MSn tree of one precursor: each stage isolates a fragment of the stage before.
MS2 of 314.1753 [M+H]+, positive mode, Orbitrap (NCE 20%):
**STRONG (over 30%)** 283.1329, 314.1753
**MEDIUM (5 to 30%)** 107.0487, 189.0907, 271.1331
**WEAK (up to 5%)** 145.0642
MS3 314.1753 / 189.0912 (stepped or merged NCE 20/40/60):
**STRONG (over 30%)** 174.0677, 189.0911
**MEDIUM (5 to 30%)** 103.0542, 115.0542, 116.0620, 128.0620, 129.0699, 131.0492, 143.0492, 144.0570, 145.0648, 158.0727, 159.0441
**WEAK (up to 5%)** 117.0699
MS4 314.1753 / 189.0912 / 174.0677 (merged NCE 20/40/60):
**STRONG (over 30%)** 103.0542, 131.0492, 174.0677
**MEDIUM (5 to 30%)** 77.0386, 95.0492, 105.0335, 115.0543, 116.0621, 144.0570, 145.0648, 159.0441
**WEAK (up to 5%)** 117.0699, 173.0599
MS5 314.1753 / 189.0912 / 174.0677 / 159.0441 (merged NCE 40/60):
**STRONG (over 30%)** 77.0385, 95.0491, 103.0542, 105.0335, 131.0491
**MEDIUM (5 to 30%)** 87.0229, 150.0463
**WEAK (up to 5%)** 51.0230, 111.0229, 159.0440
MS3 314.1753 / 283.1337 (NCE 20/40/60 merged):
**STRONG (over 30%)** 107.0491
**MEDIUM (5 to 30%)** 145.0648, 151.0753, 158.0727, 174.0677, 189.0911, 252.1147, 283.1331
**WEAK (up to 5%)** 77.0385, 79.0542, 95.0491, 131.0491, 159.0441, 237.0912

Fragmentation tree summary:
C19H24NO3+, minus C7H11NO gives C12H13O2+, minus CH3 gives C11H10O2+, minus CH3 gives C10H7O2+
C19H24NO3+, minus CH5N gives C18H19O3+
FORMULA: C19H23NO3
NAME: Armepavine
SMILES: COc1cc2c(cc1OC)C(Cc1ccc(O)cc1)N(C)CC2
REPORTED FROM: Nelumbo nucifera, Berberis integerrima, Berberis turcomanica and others
